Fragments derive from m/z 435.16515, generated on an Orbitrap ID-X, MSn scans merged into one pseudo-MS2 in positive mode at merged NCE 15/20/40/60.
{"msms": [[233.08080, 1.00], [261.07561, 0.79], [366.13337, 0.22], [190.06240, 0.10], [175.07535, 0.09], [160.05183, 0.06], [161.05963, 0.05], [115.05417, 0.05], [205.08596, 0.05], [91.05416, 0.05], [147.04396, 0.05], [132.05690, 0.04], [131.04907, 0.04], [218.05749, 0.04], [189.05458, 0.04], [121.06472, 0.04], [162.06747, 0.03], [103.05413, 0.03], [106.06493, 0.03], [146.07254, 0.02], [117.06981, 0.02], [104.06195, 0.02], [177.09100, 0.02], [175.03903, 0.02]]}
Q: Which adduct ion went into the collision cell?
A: [M+H]+
Q: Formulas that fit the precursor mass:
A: C13H28FN4O9P (+0.2 ppm), C17H29F3O7S (-1.7 ppm), C23H22N4O5 (-2.6 ppm), C14H24FN8O5P (-2.9 ppm), C16H22ClF3N8O (+5.0 ppm); 108 CHNOPSFCl formulas within 5 ppm
Q: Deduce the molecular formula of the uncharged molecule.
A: C23H22N4O5
Q: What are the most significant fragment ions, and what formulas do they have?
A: 366.13337 C21H20NO5+, 261.07561 C14H13O5+, 233.08080 C13H13O4+, 205.08596 C12H13O3+, 190.06240 C11H10O3+, 175.07535 C11H11O2+, 161.05963 C10H9O2+, 160.05183 C10H8O2+
Q: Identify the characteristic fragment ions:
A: 91.05416 = benzyl/tropylium
Q: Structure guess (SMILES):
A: COc1cc(OC)c2c(C)c(CC(=O)Nc3ccc(Cn4cncn4)cc3)c(=O)oc2c1
Q: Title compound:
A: 2-(5,7-dimethoxy-4-methyl-2-oxo-2H-chromen-3-yl)-N-[4-(1H-1,2,4-triazol-1-ylmethyl)phenyl]acetamide
